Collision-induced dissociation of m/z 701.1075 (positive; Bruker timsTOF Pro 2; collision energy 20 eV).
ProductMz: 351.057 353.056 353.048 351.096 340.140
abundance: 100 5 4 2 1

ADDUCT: [2M+H]+
FORMULA: C16H15ClN2O3S
